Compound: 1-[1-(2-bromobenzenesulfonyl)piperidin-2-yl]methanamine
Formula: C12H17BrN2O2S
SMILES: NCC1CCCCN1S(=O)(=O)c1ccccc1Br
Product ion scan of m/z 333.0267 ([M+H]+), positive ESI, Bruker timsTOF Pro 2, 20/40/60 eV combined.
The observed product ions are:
strong (>30%): 154.950 [C6H4Br+] 316.000 [C12H15BrNO2S+] 333.027 [C12H18BrN2O2S+]
medium (5-30%): 84.081 [C5H10N+] 96.081 [C6H10N+] 98.097 [C6H12N+] 182.956 218.912 [C6H4BrO2S+] 247.938 [C7H7BrNO2S+] 261.953 [C8H9BrNO2S+]
weak (<5%): 94.042 97.089 [C6H11N+]
